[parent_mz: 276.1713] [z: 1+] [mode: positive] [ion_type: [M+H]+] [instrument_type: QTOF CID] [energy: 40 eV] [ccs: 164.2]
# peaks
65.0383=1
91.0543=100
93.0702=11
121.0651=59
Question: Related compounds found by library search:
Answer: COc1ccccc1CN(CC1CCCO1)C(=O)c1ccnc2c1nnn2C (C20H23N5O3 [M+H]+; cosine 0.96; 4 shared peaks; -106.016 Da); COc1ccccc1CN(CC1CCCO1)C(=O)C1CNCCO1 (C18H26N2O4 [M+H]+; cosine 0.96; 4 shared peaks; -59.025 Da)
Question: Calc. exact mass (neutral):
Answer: 275.1634
Question: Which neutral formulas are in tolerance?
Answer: C15H21N3O2 (+2.3 ppm), C10H22ClN7 (+5.5 ppm), C8H18FN9O (+8.0 ppm); 9 CHNOPSFCl formulas within 10 ppm
Question: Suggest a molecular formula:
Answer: C15H21N3O2
Question: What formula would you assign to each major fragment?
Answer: 121.0651 C8H9O+, 93.0702 C7H9+, 91.0543 C7H7+
Question: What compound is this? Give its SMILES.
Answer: c1ccc(OC)c(CN(C)Cc2nc(C(C)C)no2)c1
Question: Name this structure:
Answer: [(2-methoxyphenyl)methyl](methyl){[3-(propan-2-yl)-1,2,4-oxadiazol-5-yl]methyl}amine
